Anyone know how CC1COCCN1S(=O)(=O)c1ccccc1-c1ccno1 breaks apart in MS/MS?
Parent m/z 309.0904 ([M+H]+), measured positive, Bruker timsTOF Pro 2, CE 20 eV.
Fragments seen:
| m/z | rel. int. | ion |
|---|---|---|
| 208.007 | 100 | C9H6NO3S+ |
| 102.092 | 26 | C5H12NO+ |
| 251.048 | 5 | C11H11N2O3S+ |
| 309.090 | 4 | C14H17N2O4S+ |
| 210.023 | 4 | C9H8NO3S+ |
| 104.026 | 4 |  |
| 100.076 | 3 | C5H10NO+ |
| 167.987 | 3 |  |
| 116.050 | 2 | C8H6N+ |
CCS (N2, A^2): 163.8
